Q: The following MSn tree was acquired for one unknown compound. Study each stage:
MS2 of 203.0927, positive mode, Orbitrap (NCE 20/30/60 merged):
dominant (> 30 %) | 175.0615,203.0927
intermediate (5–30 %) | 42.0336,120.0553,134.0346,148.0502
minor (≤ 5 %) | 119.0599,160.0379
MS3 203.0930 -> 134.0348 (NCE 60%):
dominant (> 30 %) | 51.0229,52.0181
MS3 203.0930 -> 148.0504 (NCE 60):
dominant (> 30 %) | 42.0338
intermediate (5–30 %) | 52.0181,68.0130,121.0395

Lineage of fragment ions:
C10H11N4O+ -(C3H5N)-> C7H6N3O+
Question: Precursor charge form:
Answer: [M+H-H2O]+
Question: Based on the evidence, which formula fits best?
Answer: C10H12N4O2
Question: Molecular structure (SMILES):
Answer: CCn1cc(C(=O)O)c(-c2cnn(C)c2)n1
